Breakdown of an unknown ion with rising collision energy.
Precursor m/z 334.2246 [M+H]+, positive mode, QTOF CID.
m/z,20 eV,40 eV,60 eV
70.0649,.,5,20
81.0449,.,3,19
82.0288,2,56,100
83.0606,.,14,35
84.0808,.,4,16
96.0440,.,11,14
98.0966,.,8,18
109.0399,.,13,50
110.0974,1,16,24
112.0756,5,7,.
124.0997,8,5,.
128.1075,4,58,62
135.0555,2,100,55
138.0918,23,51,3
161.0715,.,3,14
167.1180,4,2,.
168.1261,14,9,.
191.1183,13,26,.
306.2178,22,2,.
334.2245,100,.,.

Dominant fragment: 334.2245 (C17H28N5O2+) at low energy, 82.0288 (C4H4NO+) at high energy.
FRAGMENTS: 138.0918 C8H12NO+; 128.1075 C7H14NO+; 110.0974 C7H12N+; 98.0966 C6H12N+; 96.0440 C5H6NO+; 84.0808 C5H10N+; 82.0288 C4H4NO+; 81.0449 C4H5N2+
FORMULA: C17H27N5O2
SMILES: CC1CN(Cc2cn(Cc3coc(C(C)(C)C)n3)nn2)CC(C)O1
